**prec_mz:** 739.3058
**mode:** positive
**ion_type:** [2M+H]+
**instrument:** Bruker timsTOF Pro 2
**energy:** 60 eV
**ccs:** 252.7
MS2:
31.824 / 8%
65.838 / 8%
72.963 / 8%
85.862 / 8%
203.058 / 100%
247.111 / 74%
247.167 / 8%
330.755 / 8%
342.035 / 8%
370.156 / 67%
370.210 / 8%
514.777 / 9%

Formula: C20H20FN3O3
Precursor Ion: C40H41F2N6O6+
Fragments: 370.156 C20H21FN3O3+
